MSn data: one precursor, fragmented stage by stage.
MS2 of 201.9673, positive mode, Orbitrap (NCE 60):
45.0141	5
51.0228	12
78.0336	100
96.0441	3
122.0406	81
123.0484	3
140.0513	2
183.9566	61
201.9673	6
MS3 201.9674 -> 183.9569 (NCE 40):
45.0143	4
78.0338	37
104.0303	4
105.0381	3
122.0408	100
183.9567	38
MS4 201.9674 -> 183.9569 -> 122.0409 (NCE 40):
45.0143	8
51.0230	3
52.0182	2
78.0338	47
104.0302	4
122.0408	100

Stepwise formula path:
C5H6BBrNO2+ -(H2O)-> C5H4BBrNO+
Ionized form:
[M+H]+
What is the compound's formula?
C5H5BBrNO2
Structure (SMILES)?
OB(O)c1ccc(Br)nc1
